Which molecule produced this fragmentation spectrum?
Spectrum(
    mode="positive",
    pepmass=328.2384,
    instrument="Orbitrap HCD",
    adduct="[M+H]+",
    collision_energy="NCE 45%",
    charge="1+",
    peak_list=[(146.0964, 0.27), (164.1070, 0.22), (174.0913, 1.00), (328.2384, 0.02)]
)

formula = C20H29N3O
groups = amide; secondary amine; aniline nitrogen; benzene ring; piperidine; pyrrolidine
smiles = C1CCCN1c1cccc(C(=O)N2CCCC(C3CCNC3)C2)c1
